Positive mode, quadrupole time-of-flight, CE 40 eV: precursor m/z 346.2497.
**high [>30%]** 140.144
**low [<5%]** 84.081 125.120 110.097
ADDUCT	[M+H]+
CANDIDATE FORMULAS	C20H31N3O2 (+2.3 ppm), C18H36NO3P (-2.5 ppm), C17H35N3O2S (-7.5 ppm), C15H29F2N7 (-8.2 ppm); 14 CHNOPSFCl formulas within 10 ppm
FORMULA	C20H31N3O2
SMILES	c1(C(=O)N(C)C)cccc(CNC(=O)C(C(C)C)N2CCCCC2)c1
